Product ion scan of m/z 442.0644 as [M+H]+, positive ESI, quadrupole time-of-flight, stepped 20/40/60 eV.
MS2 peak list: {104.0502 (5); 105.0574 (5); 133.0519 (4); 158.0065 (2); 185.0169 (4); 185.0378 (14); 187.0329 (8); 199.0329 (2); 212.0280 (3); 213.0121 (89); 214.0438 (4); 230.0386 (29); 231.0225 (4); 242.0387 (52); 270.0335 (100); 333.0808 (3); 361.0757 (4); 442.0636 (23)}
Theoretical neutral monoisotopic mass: 441.0565. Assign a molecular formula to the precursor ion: C19H16N5O4S2+. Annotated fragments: 270.0335 C13H8N3O2S+; 242.0387 C12H8N3OS+; 230.0386 C11H8N3OS+; 213.0121 C11H5N2OS+; 185.0378 C7H9N2O2S+. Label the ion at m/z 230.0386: C11H8N3OS+. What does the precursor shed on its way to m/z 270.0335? C6H8N2O2S. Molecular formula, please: C19H15N5O4S2. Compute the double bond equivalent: 15. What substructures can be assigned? amide, sulfonamide, benzene ring, pyrimidine. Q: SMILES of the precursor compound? c1cccc(-c2nsc3c(=O)n(CC(=O)Nc4cccc(S(N)(=O)=O)c4)cnc23)c1.
